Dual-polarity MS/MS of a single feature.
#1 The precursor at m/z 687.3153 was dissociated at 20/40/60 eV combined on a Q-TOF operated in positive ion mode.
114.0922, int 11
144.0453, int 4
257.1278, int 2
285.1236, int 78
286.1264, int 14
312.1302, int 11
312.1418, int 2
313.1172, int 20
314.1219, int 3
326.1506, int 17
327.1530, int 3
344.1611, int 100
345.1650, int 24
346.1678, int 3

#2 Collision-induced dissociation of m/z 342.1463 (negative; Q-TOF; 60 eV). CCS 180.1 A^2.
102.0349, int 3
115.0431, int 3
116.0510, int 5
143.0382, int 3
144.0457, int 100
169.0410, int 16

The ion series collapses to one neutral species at 343.1540 from 687.3153 as [2M+H]+; 343.1536 from 342.1463 as [M-H]-.
Q: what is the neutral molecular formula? C18H21N3O4
Identify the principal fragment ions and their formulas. from the [M-H]- precursor, 169.0410 C10H5N2O-, 144.0457 C9H6NO-, 116.0510 C8H6N-, 115.0431 C8H5N-
What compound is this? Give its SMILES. c1(=O)cc(C(=O)N2CCCC2(COC)C(=O)NC)[nH]c2ccccc12
